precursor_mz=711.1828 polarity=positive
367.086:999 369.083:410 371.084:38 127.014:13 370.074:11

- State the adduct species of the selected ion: [2M+Na]+
- From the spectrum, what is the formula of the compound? C15H21ClN2O3S
- Can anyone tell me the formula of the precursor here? C30H42Cl2N4NaO6S2+
- Any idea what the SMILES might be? CNS(=O)(=O)CC(=O)N(Cc1ccccc1Cl)C1CCCC1
- Instrument: Bruker timsTOF Pro 2
- Energy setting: 60 eV
- CCS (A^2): 259.9
